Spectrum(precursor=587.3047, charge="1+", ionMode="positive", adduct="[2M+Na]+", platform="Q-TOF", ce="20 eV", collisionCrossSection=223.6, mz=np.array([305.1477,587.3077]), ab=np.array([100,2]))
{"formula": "C14H22N2O4", "fragments": "305.1477 C14H22N2NaO4+"}
